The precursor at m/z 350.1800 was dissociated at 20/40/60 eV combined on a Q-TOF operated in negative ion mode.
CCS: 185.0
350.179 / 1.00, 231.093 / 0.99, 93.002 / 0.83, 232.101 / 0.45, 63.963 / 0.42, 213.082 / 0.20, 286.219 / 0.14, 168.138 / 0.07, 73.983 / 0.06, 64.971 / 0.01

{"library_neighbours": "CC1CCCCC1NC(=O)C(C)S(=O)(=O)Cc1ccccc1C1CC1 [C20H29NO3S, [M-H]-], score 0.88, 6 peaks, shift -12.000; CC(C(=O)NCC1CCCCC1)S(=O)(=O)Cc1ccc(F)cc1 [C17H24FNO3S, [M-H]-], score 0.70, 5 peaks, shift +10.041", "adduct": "[M-H]-", "formula": "C19H29NO3S", "fragments": "232.101 C10H18NO3S-, 231.093 C10H17NO3S-, 213.082 C10H15NO2S-, 168.138 C10H18NO-, 93.002 C2H5O2S-, 73.983 C2H2OS-, 63.963 O2S-", "groups": "amide, sulfone, benzene ring", "smiles": "Cc1ccc(C)c(CS(=O)(=O)C(C)C(=O)NC2CCC(C)CC2)c1"}
